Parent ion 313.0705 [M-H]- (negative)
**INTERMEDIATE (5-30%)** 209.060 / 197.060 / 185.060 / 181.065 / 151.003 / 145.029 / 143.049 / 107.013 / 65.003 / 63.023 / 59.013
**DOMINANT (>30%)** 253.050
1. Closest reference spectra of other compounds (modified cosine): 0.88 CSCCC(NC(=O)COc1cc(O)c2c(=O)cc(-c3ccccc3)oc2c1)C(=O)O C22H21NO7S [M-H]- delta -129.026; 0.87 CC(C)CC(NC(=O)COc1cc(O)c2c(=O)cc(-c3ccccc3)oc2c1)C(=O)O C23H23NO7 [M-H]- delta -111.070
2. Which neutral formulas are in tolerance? C8H13F3N6O2S (+1.6 ppm), C15H13F3O4 (+3.8 ppm), C17H14O6 (-4.0 ppm), C11H18ClF2N2O2P (+4.9 ppm); 37 CHNOPSFCl formulas within 5 ppm
3. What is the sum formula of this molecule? C17H14O6
4. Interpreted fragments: 253.050 C15H9O4-; 209.060 C14H9O2-; 197.060 C13H9O2-; 143.049 C10H7O-; 107.013 C6H3O2-; 65.003 C4HO-; 63.023 C5H3-; 59.013 C2H3O2-
5. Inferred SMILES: CC(=O)OC1C(=O)c2c(O)cc(O)cc2OC1c1ccccc1
6. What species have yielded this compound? Populus yunnanensis, Populus tristis, among others
7. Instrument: Orbitrap ID-X
8. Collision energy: 60% (normalized)
